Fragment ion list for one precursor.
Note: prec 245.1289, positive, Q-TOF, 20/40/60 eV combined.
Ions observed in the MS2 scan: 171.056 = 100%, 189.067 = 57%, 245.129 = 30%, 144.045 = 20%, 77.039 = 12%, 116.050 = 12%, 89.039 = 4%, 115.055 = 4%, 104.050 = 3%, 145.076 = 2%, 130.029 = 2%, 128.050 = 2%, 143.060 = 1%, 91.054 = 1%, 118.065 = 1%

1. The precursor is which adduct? [M+H]+
2. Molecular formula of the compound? C14H16N2O2
3. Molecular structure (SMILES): C(C)(C)Cn1ncc(C(=O)O)c1-c1ccccc1
